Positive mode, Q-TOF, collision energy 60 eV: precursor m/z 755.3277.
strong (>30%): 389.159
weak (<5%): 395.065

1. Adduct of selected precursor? [2M+Na]+
2. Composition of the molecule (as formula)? C20H22N4O3
3. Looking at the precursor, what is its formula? C40H44N8NaO6+
